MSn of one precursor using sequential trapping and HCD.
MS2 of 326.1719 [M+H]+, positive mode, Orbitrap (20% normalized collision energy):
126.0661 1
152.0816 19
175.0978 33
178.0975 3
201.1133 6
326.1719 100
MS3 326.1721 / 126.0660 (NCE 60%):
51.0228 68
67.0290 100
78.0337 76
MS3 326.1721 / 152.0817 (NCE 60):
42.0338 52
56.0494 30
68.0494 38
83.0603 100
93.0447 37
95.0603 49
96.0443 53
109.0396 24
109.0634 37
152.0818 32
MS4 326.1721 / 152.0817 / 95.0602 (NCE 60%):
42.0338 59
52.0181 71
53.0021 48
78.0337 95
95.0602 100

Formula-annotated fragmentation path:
C16H20N7O+, minus C11H12N4 gives C5H8N3O+
C16H20N7O+, minus C9H10N4 gives C7H10N3O+, minus C2H3NO gives C5H7N2+
- Which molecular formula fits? C16H19N7O
- Give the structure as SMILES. COc1ccnc(N2CCN(c3nccn4nc(C)cc34)CC2)n1
- Proper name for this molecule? 4-methoxy-2-(4-{2-methylpyrazolo[1,5-a]pyrazin-4-yl}piperazin-1-yl)pyrimidine
